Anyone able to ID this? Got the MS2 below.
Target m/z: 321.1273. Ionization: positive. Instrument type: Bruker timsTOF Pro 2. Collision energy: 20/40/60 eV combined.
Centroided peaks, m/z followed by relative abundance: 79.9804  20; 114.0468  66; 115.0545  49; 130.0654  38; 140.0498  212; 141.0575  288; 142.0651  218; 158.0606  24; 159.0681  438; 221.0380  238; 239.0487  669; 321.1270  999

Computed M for [M+H]+: 321.1273 - 1.0073 = 320.1200
Accurate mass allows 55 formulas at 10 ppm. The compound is C16H20N2O3S (+1.7 ppm, 8 rings plus double bonds).
Major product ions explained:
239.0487 C10H11N2O3S+, loss of C6H10
221.0380 C10H9N2O2S+, loss of C6H12O
159.0681 C10H9NO+, loss of C6H12NO2S
142.0651 C10H8N+, loss of C6H13NO3S
140.0498 C10H6N+, loss of C6H15NO3S
Assign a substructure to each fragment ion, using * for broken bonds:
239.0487 *NS(=O)(=O)c1ccc2[nH]c(=O)c(C)cc2c1
159.0681 *c1ccc2[nH]c(=O)c(C)cc2c1
The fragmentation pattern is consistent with CCC1(CNS(=O)(=O)c2ccc3[nH]c(=O)c(C)cc3c2)CC1, formula C16H20N2O3S.
